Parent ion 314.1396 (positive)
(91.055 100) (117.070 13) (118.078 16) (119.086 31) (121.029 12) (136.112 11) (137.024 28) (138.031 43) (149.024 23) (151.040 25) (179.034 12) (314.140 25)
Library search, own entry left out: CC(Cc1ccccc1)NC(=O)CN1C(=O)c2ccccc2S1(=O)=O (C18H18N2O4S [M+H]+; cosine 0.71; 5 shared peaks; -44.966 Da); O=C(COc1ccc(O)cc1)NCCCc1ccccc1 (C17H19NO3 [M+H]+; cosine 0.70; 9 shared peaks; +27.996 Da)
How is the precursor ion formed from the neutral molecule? [M+H]+
Monoisotopic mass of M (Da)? 313.1314
Chemical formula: C18H19NO4
Interpret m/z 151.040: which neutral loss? C10H13NO
double_bond_equivalents: 10
Which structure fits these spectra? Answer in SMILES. CC(CNC(=O)COc1ccc2c(c1)OCO2)c1ccccc1
Which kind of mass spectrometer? Bruker timsTOF Pro 2
CE: stepped 20/40/60 eV
CCS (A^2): 176.9
